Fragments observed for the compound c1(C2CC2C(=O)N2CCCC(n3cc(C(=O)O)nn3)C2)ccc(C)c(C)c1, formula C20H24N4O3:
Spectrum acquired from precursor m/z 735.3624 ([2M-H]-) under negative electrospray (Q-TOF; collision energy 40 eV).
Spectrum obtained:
171.082 2 C12H11O-
212.109 9 C14H14NO-
295.182 14
323.188 100 C19H23N4O-
